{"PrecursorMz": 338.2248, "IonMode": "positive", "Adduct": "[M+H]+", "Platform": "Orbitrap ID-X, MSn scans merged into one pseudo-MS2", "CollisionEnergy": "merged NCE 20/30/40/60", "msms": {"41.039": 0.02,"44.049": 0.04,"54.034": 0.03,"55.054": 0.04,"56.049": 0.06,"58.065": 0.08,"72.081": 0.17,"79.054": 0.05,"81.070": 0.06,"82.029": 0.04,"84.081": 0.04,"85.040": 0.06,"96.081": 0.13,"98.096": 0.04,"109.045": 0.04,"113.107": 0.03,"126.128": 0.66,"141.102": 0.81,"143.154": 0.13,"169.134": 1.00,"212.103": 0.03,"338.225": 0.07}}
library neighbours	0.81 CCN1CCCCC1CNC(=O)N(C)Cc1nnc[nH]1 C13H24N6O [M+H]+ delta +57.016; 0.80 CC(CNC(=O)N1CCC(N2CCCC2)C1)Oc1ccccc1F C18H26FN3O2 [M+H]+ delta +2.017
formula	C18H28FN3O2
fragments	169.134 C9H17N2O+; 141.102 C7H13N2O+; 126.128 C8H16N+
rdbe	6
smiles	CCN1CCCCC1CNC(=O)NCC(CO)c1ccc(F)cc1
